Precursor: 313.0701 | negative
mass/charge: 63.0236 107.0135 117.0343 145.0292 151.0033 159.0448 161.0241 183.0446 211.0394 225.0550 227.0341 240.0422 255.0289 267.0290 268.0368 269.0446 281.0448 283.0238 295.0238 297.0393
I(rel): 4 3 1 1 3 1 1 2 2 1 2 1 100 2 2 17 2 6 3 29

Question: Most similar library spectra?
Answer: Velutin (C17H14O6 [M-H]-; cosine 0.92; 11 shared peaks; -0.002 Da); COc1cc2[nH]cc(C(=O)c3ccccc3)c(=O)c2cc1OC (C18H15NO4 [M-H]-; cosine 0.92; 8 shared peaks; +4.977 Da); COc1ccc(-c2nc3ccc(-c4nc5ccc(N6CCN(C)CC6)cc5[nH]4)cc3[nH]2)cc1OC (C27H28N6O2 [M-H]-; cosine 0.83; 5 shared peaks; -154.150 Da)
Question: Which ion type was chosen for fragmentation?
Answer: [M-H]-
Question: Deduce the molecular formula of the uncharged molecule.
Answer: C17H14O6
Question: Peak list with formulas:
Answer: 297.0393 C16H9O6-, 269.0446 C15H9O5-, 255.0289 C14H7O5-
Question: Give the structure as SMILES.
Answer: COc1ccc(-c2cc(=O)c3c(O)cc(O)cc3o2)cc1OC
Question: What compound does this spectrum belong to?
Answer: 4'-METHYLCHRYSOERIOL
Question: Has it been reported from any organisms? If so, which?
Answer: Artemisia ludoviciana, Artemisia frigida
Question: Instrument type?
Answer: Orbitrap ID-X
Question: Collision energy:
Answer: 60% (normalized)
